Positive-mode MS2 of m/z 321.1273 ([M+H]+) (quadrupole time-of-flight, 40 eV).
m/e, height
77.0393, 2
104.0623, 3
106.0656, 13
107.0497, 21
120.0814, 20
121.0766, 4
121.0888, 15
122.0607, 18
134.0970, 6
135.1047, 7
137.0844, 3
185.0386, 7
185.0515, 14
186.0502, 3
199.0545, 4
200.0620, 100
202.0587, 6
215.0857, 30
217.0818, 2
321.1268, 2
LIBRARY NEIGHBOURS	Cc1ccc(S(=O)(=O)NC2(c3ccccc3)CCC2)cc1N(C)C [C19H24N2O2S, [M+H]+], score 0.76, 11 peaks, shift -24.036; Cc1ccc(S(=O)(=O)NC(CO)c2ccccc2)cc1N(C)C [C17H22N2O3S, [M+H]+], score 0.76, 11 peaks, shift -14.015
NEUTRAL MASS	320.1195
CANDIDATE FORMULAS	C24H16O (-0.3 ppm), C16H20N2O3S (+1.7 ppm), C14H17FN6S (-6.0 ppm), C18H21ClO3 (+6.6 ppm); 55 CHNOPSFCl formulas within 10 ppm
FORMULA	C16H20N2O3S
FRAGMENTS	215.0857 C9H15N2O2S+; 120.0814 C8H10N+; 107.0497 C7H7O+
NAME	3-(dimethylamino)-N-[(4-hydroxyphenyl)methyl]-4-methylbenzene-1-sulfonamide
SMILES	Cc1ccc(S(=O)(=O)NCc2ccc(O)cc2)cc1N(C)C
